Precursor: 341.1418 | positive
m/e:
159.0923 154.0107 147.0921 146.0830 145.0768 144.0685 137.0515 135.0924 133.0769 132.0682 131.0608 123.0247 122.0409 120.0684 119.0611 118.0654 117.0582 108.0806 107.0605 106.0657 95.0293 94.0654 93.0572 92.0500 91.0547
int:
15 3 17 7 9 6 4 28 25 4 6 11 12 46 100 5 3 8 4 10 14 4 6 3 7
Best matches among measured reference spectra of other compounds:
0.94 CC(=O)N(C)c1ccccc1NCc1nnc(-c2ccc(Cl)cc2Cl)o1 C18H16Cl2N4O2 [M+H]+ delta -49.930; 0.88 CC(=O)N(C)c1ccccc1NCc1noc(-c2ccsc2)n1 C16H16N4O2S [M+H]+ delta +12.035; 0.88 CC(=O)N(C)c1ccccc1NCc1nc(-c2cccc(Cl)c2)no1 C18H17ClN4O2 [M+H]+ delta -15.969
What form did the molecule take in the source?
[M+H]+
What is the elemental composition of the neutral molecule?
C18H17FN4O2
Key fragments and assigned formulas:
147.0921 C9H11N2+; 146.0830 C9H10N2+; 144.0685 C9H8N2+; 131.0608 C8H7N2+; 120.0684 C7H8N2+; 108.0806 C7H10N+; 95.0293 C6H4F+; 91.0547 C7H7+
What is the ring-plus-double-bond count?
12
Q: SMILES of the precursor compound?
CC(=O)N(C)c1ccccc1NCc1nnc(-c2ccc(F)cc2)o1
Instrument:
Bruker timsTOF Pro 2
Energy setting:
60 eV
CCS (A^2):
179.4
